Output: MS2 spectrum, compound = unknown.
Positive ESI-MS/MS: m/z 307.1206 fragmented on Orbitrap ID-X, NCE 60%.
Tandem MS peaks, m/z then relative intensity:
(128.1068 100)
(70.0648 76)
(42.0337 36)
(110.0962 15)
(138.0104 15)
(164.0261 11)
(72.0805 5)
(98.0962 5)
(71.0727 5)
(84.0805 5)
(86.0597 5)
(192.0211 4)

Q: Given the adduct [M+H]+, what is the neutral mass? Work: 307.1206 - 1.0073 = 306.1133 Da.
The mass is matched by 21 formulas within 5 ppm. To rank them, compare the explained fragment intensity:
C16H19ClN2O2 -0.6 ppm, 100%
C11H16F2N4O4 -2.1 ppm, 100%
C15H19N2O3P 0.0 ppm, 95%
Explained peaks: C16H19ClN2O2 ties C11H16F2N4O4. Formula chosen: C16H19ClN2O2 (-0.6 ppm, RDBE 8).
Assigned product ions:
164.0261 C9H7ClN+, loss of C7H13NO2
128.1068 C7H14NO+, loss of C9H6ClNO
110.0962 C7H12N+, loss of C9H8ClNO2
70.0648 C4H8N+, loss of C12H12ClNO2
42.0337 C2H4N+, loss of C14H16ClNO2
Interpreted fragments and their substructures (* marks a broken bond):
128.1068 *CN1CC(C)OCC1C
We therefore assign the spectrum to C1OC(C)CN(Cc2cc(-c3ccc(Cl)cc3)no2)C1C, a compound of formula C16H19ClN2O2.
